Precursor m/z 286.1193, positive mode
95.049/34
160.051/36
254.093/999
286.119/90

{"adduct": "[M+H]+", "formula": "C15H15N3O3", "precursor_ion": "C15H16N3O3+", "smiles": "C1CCC=C1C(=O)Nc1nc2c(C(=O)OC)cccc2[nH]1", "instrument": "Bruker timsTOF Pro 2", "collision_energy": "20 eV", "ccs": "167.7"}
